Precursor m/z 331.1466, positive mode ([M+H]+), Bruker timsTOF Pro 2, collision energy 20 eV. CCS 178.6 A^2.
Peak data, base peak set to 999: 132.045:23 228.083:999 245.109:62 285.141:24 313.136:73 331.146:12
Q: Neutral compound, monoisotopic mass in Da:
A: 330.1380
Q: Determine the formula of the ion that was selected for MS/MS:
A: C18H20FN2O3+
Q: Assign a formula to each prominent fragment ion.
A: 313.136 C18H18FN2O2+, 245.109 C14H14FN2O+, 228.083 C14H11FNO+
Q: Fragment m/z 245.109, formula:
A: C14H14FN2O+
Q: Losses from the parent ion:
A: H2O (water) to 313.136
Q: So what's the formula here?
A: C18H19FN2O3
Q: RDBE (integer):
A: 10
Q: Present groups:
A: amide, alcohol, benzene ring, aryl fluoride
Q: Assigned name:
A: 3-fluoro-N-{3-[(2-hydroxy-2-methylpropanamido)methyl]phenyl}benzamide
Q: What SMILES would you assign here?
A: CC(C)(O)C(=O)NCc1cccc(NC(=O)c2cccc(F)c2)c1
